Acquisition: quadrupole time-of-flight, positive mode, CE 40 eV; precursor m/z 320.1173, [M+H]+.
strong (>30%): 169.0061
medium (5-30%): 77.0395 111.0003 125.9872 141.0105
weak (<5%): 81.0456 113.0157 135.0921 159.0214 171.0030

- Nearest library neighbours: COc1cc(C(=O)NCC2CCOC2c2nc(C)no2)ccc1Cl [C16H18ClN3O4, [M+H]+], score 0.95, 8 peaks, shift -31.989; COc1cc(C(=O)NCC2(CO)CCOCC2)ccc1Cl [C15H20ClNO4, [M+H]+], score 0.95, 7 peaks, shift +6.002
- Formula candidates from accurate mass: C9H20F3N5S2 (-3.8 ppm), C16H18ClN3O2 (+4.0 ppm), C19H14FN3O (-6.5 ppm), C13H22ClN3O2S (-6.6 ppm), C21H18ClN (-8.6 ppm); 50 CHNOPSFCl formulas within 10 ppm
- Composition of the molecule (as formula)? C16H18ClN3O2
- Major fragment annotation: 169.0061 C8H6ClO2+; 141.0105 C7H6ClO+; 111.0003 C6H4Cl+; 77.0395 C6H5+
- Neutral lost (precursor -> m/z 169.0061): C8H13N3
- Indicative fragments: 77.0395 = phenyl
- What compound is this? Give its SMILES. COc1cc(C(=O)N2CCCCC2c2cn[nH]c2)ccc1Cl
